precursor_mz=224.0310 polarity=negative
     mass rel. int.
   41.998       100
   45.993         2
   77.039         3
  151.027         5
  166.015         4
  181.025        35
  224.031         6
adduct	[M-H]-
candidate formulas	C6H9F2N3O2S (-0.3 ppm), C8H7N3O5 (-1.3 ppm), C8H13ClFNOS (-3.4 ppm); 7 CHNOPSFCl formulas within 5 ppm
formula	C8H7N3O5
precursor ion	C8H6N3O5-
smiles	c1c([N+](=O)[O-])cc([N+](=O)[O-])c(C)c1C(N)=O
name	dinitolmide
instrument	Orbitrap ID-X
collision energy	NCE 20%
